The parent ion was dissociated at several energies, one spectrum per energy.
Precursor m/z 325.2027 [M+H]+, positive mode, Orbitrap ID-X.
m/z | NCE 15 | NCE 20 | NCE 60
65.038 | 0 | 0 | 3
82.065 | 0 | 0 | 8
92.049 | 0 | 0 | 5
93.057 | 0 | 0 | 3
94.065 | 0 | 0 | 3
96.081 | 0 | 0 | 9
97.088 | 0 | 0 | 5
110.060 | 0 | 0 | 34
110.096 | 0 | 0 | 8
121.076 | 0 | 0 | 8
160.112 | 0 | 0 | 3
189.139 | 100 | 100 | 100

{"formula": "C19H24N4O", "smiles": "c1ccc(CN2CCC(COc3ccc(C4CC4)nn3)CC2)nc1"}
